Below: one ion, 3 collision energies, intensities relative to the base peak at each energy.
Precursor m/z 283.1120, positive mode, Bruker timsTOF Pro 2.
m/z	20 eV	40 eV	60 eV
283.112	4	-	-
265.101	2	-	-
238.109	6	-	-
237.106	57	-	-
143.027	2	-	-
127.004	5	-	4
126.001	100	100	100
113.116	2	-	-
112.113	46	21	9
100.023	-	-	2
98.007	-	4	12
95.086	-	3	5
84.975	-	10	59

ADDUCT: [M+H]+
FORMULA: C13H18N2O3S
NAME: 1-(3-methyl-1,2-thiazole-4-amido)cycloheptane-1-carboxylic acid
SMILES: Cc1nscc1C(=O)NC1(C(=O)O)CCCCCC1
